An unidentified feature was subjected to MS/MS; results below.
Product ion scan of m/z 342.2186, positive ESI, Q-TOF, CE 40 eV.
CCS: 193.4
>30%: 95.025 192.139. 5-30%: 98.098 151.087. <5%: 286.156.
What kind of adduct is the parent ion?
[M+H]+
Molecular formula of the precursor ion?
C20H28N3O2+
Empirical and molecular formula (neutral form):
C20H27N3O2
RDB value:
9
Which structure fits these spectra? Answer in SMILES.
CC(C)(C)n1cc(C(=O)N2CCC(COc3ccccc3)CC2)cn1
